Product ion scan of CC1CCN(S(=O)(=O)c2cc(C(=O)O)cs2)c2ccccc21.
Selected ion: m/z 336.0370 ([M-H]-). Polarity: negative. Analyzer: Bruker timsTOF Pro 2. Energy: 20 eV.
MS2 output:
strong (>30%): 146.097 [C10H12N-] 210.059 [C10H12NO2S-]
medium (5-30%): 80.981 [C4HS-] 228.086
weak (<5%): 336.036 [C15H14NO4S2-]
CCS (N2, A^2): 175.1
